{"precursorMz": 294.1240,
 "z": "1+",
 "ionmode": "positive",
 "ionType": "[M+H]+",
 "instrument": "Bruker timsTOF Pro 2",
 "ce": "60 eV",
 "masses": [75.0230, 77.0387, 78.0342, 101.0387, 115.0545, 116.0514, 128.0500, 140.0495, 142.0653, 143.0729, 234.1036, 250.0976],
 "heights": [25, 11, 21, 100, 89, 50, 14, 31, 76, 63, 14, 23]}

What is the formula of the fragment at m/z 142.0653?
C10H8N+
What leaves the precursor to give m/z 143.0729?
C7H7N2O2
Formula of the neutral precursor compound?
C17H15N3O2
How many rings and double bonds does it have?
12
functional_groups:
amide, methoxy, benzene ring, pyridine
Write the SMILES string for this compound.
COc1cccnc1NC(=O)c1cc(C)nc2ccccc12
What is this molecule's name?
N-(3-methoxypyridin-2-yl)-2-methylquinoline-4-carboxamide
